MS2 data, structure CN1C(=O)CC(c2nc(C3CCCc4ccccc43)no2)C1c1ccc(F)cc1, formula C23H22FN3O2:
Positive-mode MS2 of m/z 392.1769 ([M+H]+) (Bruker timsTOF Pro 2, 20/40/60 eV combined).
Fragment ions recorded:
strong (>30%): 131.0860 [C10H11+]
medium (5-30%): 91.0546 [C7H7+] 115.0546 [C9H7+] 116.0623 129.0702 [C10H9+] 135.0609 [C9H8F+] 138.0719 [C8H9FN+] 145.0766 156.0814 171.0558 [C10H7N2O+] 173.1079 [C11H13N2+] 199.0872 255.1126 [C15H15N2O2+] 392.1773 [C23H23FN3O2+]
weak (<5%): 109.0449 [C7H6F+] 133.0452 [C9H6F+] 174.1029 [C10H12N3+] 192.0823 [C11H11FNO+] 220.0770 227.1182 [C14H15N2O+]
Ion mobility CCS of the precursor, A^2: 197.6
